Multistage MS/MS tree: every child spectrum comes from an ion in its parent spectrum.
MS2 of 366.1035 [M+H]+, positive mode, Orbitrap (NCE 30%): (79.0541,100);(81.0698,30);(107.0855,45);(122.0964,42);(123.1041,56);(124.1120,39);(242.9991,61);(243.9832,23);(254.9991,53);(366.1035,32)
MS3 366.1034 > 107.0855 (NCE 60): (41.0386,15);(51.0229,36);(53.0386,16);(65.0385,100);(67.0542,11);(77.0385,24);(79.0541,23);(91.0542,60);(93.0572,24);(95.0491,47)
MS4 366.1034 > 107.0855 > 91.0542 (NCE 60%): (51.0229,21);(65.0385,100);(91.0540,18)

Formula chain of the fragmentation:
C17H21ClN3O2S+ -(C9H10ClN3O2S)-> C8H11+ -(CH4)-> C7H7+
- Formula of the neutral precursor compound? C17H20ClN3O2S
- What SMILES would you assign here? NCC1CN(S(=O)(=O)c2cccc3c(Cl)ccnc23)C2(CCC2)C1
